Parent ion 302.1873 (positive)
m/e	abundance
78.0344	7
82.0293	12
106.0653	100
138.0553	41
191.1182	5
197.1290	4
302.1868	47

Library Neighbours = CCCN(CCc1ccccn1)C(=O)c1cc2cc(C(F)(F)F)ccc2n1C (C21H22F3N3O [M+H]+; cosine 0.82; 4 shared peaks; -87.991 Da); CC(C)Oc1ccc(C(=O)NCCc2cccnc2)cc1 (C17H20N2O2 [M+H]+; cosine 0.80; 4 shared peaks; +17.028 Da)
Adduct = [M+H]+
Formula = C17H23N3O2
Smiles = CCCN(CCc1ccccn1)C(=O)c1c(C)noc1CC
Instrument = Bruker timsTOF Pro 2
Collision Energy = stepped 20/40/60 eV
Ccs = 172.7
